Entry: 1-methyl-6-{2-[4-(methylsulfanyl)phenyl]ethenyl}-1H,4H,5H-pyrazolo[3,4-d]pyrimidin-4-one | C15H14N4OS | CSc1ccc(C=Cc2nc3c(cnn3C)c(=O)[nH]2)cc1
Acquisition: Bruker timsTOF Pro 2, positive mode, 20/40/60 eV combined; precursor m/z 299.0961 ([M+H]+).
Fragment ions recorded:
ms2 <- data.frame(x = c(299.097, 124.051, 283.065, 208.087, 134.019, 251.094, 161.032, 176.053, 256.090, 241.068, 160.023, 129.058),
  y = c(999, 141, 101, 77, 62, 62, 61, 48, 47, 43, 36, 31))
Ion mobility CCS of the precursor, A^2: 272.8
